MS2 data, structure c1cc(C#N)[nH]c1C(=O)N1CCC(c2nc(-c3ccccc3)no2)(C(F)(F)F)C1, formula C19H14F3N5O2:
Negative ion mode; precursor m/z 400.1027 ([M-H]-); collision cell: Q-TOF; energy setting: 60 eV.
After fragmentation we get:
mz,intensity,formula
91.0305,100,C5H3N2-
222.0674,48,C13H8N3O-
195.0566,36,C12H7N2O-
117.0456,35,C7H5N2-
133.0208,28,
176.0264,24,
116.0264,23,
128.0248,23,C7H2N3-
137.0167,20,
146.0355,20,C7H4N3O-
90.0223,19,
101.0140,18,C6HN2-
